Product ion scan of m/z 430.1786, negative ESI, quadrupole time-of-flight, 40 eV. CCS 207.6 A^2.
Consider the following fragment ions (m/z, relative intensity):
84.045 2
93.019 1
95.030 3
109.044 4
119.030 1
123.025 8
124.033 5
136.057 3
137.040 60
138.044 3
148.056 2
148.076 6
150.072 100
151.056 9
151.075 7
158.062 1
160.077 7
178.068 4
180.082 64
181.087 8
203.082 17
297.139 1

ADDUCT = [M+HCOO]-
NEUTRAL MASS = 385.1802
PRECURSOR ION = C22H25FN3O5-
FORMULA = C21H24FN3O3
RDBE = 11
SMILES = O=C(NCc1ccnc(OCC2CC2)c1)N1CCOC(c2cccc(F)c2)C1
